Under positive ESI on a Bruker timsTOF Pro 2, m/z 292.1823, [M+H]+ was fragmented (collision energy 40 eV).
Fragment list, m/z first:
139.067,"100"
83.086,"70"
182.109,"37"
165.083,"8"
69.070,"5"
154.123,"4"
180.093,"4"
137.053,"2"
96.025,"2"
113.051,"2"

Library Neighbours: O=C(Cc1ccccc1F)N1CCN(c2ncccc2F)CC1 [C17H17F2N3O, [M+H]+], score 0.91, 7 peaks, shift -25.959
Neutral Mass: 291.1747
Formula: C16H22FN3O
Fragments: 182.109 C9H13FN3+, 165.083 C9H10FN2+, 139.067 C7H8FN2+, 83.086 C6H11+, 69.070 C5H9+
Smiles: C=C(C)CC(C)C(=O)N1CCN(c2ccc(F)cn2)CC1
Name: 1-[4-(5-fluoropyridin-2-yl)piperazin-1-yl]-2,4-dimethylpent-4-en-1-one
